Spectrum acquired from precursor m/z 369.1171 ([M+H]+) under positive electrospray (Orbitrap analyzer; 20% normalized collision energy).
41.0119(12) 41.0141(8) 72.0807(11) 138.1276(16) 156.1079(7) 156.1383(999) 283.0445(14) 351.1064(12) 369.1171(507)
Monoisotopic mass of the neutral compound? 368.1099
What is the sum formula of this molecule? C17H25BrN2O2
State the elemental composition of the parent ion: C17H26BrN2O2+
Key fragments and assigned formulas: 156.1383 C9H18NO+
What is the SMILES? c1cc(Br)c(C)cc1NC(=O)C(C)N1CCCC(C(C)O)C1
